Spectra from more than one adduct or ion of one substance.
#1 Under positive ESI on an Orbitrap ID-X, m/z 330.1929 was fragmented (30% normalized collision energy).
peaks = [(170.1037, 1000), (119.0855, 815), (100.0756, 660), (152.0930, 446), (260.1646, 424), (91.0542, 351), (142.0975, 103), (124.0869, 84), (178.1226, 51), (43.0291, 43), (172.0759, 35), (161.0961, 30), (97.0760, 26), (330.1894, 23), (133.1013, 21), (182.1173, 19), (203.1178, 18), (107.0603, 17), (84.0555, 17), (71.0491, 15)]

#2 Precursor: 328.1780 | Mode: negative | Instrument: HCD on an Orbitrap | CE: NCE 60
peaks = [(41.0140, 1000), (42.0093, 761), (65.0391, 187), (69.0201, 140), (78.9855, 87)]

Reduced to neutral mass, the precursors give 329.1856 from 330.1929 as [M+H]+, 329.1853 from 328.1780 as [M-H]-.
{"formula": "C17H23N5O2", "fragments": "from the [M-H]- precursor, 69.0201 CHN4-; 65.0391 C5H5-", "smiles": "CCC(CC(=O)N1CCC(O)(c2nn[nH]n2)CC1)c1ccccc1"}
